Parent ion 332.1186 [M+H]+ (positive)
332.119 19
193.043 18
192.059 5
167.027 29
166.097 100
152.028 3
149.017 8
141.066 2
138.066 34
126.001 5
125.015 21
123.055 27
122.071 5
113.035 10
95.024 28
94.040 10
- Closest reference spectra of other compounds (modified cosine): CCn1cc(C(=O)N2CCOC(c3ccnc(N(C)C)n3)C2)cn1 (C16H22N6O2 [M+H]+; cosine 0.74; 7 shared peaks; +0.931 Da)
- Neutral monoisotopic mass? 331.1103
- Identify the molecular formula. C15H17N5O2S
- Proposed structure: CCn1nccc1C(=O)NCCn1c(C)nc2sccc2c1=O
- Instrument: Orbitrap ID-X
- Collision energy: merged NCE 20/30/60
